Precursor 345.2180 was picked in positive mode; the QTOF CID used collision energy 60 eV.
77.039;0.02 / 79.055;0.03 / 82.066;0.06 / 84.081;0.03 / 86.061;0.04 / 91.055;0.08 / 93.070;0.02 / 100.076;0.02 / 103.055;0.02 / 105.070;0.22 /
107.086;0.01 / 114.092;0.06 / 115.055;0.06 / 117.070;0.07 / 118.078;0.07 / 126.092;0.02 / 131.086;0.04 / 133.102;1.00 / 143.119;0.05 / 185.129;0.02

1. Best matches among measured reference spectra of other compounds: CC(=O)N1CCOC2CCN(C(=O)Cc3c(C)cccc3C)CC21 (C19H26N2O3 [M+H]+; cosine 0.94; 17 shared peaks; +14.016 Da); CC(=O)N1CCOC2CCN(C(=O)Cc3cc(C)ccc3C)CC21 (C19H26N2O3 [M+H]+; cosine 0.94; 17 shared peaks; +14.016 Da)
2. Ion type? [M+H]+
3. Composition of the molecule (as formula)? C20H28N2O3
4. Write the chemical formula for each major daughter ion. 133.102 C10H13+; 105.070 C8H9+; 91.055 C7H7+
5. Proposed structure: CC(=O)N1CCOC2CCN(C(=O)Cc3c(C)cc(C)cc3C)CC21
6. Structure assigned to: 1-{4-acetyl-octahydro-2H-pyrido[4,3-b][1,4]oxazin-6-yl}-2-(2,4,6-trimethylphenyl)ethan-1-one
